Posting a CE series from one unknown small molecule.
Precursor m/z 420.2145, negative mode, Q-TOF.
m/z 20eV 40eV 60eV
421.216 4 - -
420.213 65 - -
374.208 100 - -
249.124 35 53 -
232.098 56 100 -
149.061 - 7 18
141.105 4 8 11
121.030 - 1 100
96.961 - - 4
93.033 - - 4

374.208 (C20H28N3O4-) is most intense at low collision energy but is overtaken by 121.030 (C7H5O2-) at high collision energy.
ADDUCT	[M+HCOO]-
FORMULA	C20H29N3O4
SMILES	O=C(CCNC(=O)NC1CCCCC1)NCCc1ccc2c(c1)OCCO2
NAME	3-[(cyclohexylcarbamoyl)amino]-N-[2-(2,3-dihydro-1,4-benzodioxin-6-yl)ethyl]propanamide
